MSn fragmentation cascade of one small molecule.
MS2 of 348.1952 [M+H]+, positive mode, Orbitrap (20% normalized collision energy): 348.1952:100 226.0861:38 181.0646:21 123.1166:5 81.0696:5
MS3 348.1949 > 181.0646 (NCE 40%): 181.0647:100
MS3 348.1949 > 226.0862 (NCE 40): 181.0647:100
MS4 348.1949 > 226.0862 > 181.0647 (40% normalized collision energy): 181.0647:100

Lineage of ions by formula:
C23H26NO2+ -(C10H17NO)-> C13H9O+
C23H26NO2+ -(C9H14)-> C14H12NO2+ -(CH3NO)-> C13H9O+
Elemental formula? C23H25NO2. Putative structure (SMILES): N(C(=O)C1c2ccccc2Oc2ccccc21)C(C)C1CC2CCC1C2.
